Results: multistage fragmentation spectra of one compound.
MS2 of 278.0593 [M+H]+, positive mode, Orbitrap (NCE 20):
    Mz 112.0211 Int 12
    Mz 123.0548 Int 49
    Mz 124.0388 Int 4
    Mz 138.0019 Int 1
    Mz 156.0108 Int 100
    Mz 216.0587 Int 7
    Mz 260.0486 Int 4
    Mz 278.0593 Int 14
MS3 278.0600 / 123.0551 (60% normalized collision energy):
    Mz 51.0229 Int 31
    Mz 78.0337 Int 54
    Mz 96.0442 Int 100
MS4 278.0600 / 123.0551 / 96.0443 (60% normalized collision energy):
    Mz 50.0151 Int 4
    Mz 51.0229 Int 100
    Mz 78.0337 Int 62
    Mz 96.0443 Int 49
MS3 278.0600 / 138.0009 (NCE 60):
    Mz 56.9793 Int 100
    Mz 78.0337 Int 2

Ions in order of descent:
C12H12N3O3S+, minus C6H5NO2S gives C6H7N2O+, minus CHN gives C5H6NO+
C12H12N3O3S+, minus C6H8N2O2 gives C6H4NOS+
Formula	C12H11N3O3S
Smiles	O=C(O)c1csc(CCNC(=O)c2ccccn2)n1
